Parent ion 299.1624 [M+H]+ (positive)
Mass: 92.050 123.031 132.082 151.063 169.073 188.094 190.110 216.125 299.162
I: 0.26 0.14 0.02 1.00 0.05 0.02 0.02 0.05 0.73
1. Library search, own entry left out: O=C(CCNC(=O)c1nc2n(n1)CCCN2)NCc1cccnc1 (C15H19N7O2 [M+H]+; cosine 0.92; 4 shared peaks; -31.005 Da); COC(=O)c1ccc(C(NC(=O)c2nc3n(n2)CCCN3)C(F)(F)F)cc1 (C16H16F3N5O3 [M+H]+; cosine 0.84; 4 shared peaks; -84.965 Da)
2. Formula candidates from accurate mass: C15H18N6O (+3.1 ppm), C17H24F2S (-5.2 ppm), C12H24F2N2O2S (+8.3 ppm); 30 CHNOPSFCl formulas within 10 ppm
3. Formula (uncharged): C15H18N6O
4. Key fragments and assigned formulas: 216.125 C11H14N5+; 151.063 C6H7N4O+; 123.031 C4H3N4O+; 92.050 C6H6N+
5. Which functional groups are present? amide, pyridine
6. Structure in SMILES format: O=C(c1nc2n(n1)CCCN2)N(Cc1cccnc1)C1CC1
7. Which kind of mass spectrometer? Bruker timsTOF Pro 2
8. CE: 20/40/60 eV combined
9. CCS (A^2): 173.6
